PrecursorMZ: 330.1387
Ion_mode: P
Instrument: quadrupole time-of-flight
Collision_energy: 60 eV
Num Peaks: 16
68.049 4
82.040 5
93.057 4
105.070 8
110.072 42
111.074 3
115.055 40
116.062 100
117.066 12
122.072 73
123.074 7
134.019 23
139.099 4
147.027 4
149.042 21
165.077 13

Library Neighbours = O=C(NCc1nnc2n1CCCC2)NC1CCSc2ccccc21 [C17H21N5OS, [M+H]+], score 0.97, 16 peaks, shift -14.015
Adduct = [M+H]+
Neutral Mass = 329.1310
Candidate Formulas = C10H18F3N5O4 (+1.0 ppm), C16H19N5OS (+1.2 ppm), C12H24FNO6S (+1.8 ppm); 46 CHNOPSFCl formulas within 10 ppm
Formula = C16H19N5OS
Smiles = O=C(NCc1nnc2n1CCC2)NC1CCSc2ccccc21
